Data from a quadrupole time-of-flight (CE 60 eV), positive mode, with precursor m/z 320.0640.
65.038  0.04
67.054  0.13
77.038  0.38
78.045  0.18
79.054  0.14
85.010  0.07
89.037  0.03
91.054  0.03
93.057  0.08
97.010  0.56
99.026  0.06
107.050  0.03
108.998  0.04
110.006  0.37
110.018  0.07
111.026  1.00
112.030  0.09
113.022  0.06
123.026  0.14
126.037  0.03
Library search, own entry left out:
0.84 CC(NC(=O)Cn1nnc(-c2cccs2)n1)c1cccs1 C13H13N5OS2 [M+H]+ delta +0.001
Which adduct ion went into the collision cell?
[M+H]+
Formula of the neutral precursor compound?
C13H13N5OS2
Contained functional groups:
amide; thiophene
Please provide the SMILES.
O=C(Cn1nnc(-c2cccs2)n1)NCCc1cccs1
